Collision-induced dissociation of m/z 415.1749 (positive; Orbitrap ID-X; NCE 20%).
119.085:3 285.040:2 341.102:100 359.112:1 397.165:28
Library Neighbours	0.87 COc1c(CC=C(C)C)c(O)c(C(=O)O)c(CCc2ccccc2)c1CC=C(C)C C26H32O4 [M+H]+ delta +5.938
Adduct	[M+H]+
Formula	C23H26O7
Fragments	397.165 C23H25O6+, 341.102 C19H17O6+
Neutral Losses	H2O (water) to 397.165
Class	Organoheterocyclic compounds / Benzopyrans
Np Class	Shikimates and Phenylpropanoids / Xanthones / Plant xanthones
Name	Garcinone C
Smiles	CC(C)=CCc1c(O)cc2oc3cc(O)c(O)c(CCC(C)(C)O)c3c(=O)c2c1O
